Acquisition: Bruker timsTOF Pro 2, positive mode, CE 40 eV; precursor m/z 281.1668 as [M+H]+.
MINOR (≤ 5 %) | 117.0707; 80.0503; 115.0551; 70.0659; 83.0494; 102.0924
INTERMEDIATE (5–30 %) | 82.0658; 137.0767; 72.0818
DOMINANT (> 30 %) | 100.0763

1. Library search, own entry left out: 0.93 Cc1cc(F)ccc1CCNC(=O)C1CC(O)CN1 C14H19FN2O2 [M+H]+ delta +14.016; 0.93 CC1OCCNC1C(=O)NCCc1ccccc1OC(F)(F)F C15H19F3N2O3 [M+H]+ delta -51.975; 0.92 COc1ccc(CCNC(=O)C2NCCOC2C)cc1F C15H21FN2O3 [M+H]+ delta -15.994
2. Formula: C15H21FN2O2
3. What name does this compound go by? (2R,3S)-N-[2-(4-fluoro-2-methylphenyl)ethyl]-2-methylmorpholine-3-carboxamide
4. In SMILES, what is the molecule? Cc1cc(F)ccc1CCNC(=O)C1NCCOC1C
